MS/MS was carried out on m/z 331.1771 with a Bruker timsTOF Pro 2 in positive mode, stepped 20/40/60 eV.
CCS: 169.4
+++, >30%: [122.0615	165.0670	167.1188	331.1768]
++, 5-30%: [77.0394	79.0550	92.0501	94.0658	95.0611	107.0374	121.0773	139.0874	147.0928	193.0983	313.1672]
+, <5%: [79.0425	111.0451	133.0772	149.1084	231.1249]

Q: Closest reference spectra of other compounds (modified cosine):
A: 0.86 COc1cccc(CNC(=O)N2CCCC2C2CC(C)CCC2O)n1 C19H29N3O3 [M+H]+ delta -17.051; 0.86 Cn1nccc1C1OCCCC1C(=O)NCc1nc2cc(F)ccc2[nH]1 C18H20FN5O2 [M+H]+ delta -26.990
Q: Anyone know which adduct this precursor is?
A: [M+H]+
Q: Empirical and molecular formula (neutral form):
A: C17H22N4O3
Q: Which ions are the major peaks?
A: 167.1188 C9H15N2O+, 165.0670 C8H9N2O2+, 122.0615 C7H8NO+
Q: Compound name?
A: (2R,3R)-N-[(6-methoxypyridin-2-yl)methyl]-2-(1-methyl-1H-pyrazol-5-yl)oxane-3-carboxamide
Q: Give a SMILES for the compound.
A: COc1cccc(CNC(=O)C2CCCOC2c2ccnn2C)n1
